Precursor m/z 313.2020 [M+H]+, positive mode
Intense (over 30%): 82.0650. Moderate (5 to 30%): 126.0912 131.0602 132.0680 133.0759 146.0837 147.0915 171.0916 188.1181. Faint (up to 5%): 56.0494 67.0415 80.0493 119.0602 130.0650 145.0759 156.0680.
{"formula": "C18H24N4O", "fragments": "188.1181 C11H14N3+; 171.0916 C11H11N2+; 126.0912 C7H12NO+; 82.0650 C5H8N+; 80.0493 C5H6N+", "smiles": "C(CC1CCNC1)C(=O)Nc1ccccc1-n1nc(C)cc1C", "instrument": "Orbitrap ID-X", "collision_energy": "NCE 60%"}
